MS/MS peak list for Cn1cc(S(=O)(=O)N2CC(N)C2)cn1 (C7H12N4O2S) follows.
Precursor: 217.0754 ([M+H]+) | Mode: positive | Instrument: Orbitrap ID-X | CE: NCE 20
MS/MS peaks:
Peak	mz	INTENSITY	Ion
1	56.0494	6	C3H6N+
2	83.0603	9	C4H7N2+
3	135.0223	2	C3H7N2O2S+
4	145.0065	100	C4H5N2O2S+
5	174.0333	2	C5H8N3O2S+
6	200.0488	17	C7H10N3O2S+
7	217.0755	3	C7H13N4O2S+
